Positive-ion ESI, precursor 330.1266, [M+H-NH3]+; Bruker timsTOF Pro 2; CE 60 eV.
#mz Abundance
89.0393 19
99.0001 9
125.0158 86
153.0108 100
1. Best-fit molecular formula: C19H23ClN2O2
2. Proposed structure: Cc1ccc(C(=O)NC2(C(N)=O)C3CC4CC(C3)CC2C4)c(Cl)c1
